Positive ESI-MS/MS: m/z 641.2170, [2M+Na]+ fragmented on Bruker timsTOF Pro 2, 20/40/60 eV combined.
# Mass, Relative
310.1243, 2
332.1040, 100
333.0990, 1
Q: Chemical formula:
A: C14H19N3O3S
